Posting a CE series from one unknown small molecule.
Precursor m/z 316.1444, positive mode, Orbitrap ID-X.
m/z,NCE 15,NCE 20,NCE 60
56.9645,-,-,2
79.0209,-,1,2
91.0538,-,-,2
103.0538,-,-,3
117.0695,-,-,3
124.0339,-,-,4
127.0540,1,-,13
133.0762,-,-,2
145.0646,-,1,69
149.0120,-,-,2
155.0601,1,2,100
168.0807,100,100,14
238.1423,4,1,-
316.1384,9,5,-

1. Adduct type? [M+H]+
2. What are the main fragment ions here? 168.0807 C12H10N+; 127.0540 C10H7+
3. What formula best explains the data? C20H17N3O
4. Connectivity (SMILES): c1cccc2ccc(C(C)=Nn3c(C)cc(C)c(C#N)c3=O)cc12
5. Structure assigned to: 4,6-dimethyl-1-{[(1E)-1-(2-naphthyl)ethylidene]amino}-2-oxo-1,2-dihydropyridine-3-carbonitrile
